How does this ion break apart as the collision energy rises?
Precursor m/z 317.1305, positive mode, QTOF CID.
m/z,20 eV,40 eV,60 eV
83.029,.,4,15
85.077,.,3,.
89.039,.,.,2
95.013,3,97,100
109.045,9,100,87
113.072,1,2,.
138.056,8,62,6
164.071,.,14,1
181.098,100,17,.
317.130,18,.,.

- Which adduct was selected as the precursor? [M+H]+
- Main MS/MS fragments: 109.045 C7H6F+, 95.013 C5H3O2+
- Neutral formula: C17H17FN2O3
- Enter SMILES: O=C(Cc1ccccc1F)N1CCN(C(=O)c2ccco2)CC1
